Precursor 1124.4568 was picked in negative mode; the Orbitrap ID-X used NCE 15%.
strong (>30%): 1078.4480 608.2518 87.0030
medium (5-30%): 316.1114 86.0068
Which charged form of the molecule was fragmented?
[M+HCOO]-
What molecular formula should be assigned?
C57H70ClN7O10S
Key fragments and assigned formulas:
1078.4480 C57H69ClN7O10S-
What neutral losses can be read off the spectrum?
CH2O2 (formic acid from the adduct) to 1078.4480
Rings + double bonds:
26
Proper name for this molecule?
MZP-55
Resolved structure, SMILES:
CC(=O)N1c2ccc(-c3ccc(C(=O)NCCOCCOCCOCCOCC(=O)NC(C(=O)N4CC(O)CC4C(=O)NCc4ccc(-c5scnc5C)cc4)C(C)(C)C)cc3)cc2C(Nc2ccc(Cl)cc2)CC1C
